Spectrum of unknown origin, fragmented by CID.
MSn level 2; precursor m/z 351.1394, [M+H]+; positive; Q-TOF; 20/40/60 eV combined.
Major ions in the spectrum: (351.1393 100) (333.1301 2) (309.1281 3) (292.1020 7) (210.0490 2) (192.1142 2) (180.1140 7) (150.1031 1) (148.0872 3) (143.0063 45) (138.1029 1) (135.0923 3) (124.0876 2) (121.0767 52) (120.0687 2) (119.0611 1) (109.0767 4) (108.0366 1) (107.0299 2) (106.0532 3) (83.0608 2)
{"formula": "C17H20ClFN4O", "groups": "amide, tertiary amine, benzene ring, pyrrolidine, imidazole, aryl fluoride, aryl chloride", "smiles": "CC(=O)NC1CN(Cc2ccc(Cl)cc2F)CC1c1nccn1C", "name": "N-[(3S,4R)-1-[(4-chloro-2-fluorophenyl)methyl]-4-(1-methyl-1H-imidazol-2-yl)pyrrolidin-3-yl]acetamide"}
